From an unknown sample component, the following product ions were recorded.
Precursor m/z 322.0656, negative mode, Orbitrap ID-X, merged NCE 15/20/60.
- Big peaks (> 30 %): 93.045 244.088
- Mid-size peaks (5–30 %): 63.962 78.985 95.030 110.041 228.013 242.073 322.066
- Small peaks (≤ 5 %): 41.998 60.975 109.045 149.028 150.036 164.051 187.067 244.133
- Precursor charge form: [M-H]-
- Exact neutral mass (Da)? 323.0740
- Which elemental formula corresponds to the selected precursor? C14H13FN3O3S-
- Elemental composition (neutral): C14H14FN3O3S
- Unsaturation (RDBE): 9
- Substructure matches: amide; aniline nitrogen; sulfonamide; benzene ring; pyridine; aryl fluoride
- Proposed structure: CS(=O)(=O)N(CC(=O)Nc1cccnc1)c1cccc(F)c1
